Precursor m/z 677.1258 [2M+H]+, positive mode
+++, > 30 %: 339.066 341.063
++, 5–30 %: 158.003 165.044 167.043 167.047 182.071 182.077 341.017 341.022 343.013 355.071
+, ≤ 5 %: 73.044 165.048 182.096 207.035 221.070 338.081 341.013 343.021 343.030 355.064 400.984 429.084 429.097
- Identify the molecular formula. C14H15ClN4O2S
- Connectivity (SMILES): O=C(CSc1n[nH]c(=O)[nH]1)NC1CC(c2cccc(Cl)c2)C1
- Instrument: Bruker timsTOF Pro 2
- Collision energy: 40 eV
- Collision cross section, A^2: 240.9
